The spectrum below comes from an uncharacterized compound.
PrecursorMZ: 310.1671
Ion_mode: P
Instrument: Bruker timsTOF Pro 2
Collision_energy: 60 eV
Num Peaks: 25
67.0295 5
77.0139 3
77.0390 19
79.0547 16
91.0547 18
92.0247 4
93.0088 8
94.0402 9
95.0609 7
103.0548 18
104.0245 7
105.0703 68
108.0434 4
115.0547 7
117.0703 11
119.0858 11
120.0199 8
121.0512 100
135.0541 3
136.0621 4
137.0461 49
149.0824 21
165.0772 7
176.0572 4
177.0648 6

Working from [M+H]+: M = 310.1671 - 1.0073 = 309.1598 Da.
Only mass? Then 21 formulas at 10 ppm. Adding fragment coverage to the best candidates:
C14H20FN5O2 -0.9 ppm, 100%
C17H19N5O +2.8 ppm, 100%
C17H27NS2 +4.3 ppm, 56%
C14H23N5OS -8.1 ppm, 100%
Fragment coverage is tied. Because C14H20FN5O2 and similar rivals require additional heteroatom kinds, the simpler C17H19N5O is chosen (+2.8 ppm; RDBE 11).
Which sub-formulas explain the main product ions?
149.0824 C7H9N4+, loss of C10H11NO
121.0512 C5H5N4+, loss of C12H15NO
105.0703 C8H9+, loss of C9H11N5O
91.0547 C7H7+, loss of C10H13N5O; benzyl/tropylium
77.0390 C6H5+, loss of C11H15N5O; phenyl
Parts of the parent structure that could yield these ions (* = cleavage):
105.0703 *Cc1ccccc1C
91.0547 *c1ccccc1C
77.0390 *c1ccccc1*
Final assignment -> N-ethyl-5-{5-[2-(2-methylphenyl)ethyl]-1,2,4-oxadiazol-3-yl}pyrazin-2-amine, C17H19N5O, CCNc1cnc(-c2noc(CCc3ccccc3C)n2)cn1
